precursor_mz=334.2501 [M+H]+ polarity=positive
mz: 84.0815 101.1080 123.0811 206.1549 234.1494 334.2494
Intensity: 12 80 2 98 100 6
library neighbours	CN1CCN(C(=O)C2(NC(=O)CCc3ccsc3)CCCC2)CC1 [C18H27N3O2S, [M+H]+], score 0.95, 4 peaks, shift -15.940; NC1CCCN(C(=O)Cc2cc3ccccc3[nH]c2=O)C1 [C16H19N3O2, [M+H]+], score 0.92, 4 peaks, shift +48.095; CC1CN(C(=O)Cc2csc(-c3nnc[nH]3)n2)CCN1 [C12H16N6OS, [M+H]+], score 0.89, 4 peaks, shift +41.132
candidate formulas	C16H32FN3O3 (+0.2 ppm), C12H31N9S (+1.5 ppm), C19H31N3O2 (+3.6 ppm), C14H29F2N7 (-7.3 ppm); 10 CHNOPSFCl formulas within 10 ppm
formula	C19H31N3O2
smiles	CN1CCN(C(=O)C2(NC(=O)C3CC3C3CCC3)CCCC2)CC1
instrument	Bruker timsTOF Pro 2
collision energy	20 eV
ccs	183.7
